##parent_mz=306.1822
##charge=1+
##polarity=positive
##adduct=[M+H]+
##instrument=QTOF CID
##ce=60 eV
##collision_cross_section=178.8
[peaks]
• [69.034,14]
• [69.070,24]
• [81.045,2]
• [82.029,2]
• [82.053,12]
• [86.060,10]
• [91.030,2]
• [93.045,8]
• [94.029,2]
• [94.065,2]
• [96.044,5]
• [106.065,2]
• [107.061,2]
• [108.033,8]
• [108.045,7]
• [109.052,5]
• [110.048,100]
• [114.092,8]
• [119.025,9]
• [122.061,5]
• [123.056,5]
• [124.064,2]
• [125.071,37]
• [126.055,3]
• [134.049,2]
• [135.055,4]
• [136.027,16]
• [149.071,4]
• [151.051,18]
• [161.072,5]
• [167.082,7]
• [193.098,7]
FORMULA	C16H23N3O3
SMILES	c1nc(OC)ccc1NC(=O)CC(C)NC(=O)C1CCCC1
NAME	3-(cyclopentylformamido)-N-(6-methoxypyridin-3-yl)butanamide
